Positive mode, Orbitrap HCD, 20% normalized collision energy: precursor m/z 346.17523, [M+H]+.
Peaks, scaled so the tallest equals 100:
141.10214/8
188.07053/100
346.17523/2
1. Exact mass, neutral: 345.1689
2. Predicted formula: C18H23N3O4
3. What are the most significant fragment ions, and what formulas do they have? 188.07053 C11H10NO2+, 141.10214 C7H13N2O+
4. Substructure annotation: amide; lactam; benzene ring; morpholine
5. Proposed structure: CC(=O)NCC1CN(C(=O)c2ccc3c(c2)CCC(=O)N3C)CCO1
6. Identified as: N-{[4-(1-methyl-2-oxo-1,2,3,4-tetrahydroquinoline-6-carbonyl)morpholin-2-yl]methyl}acetamide
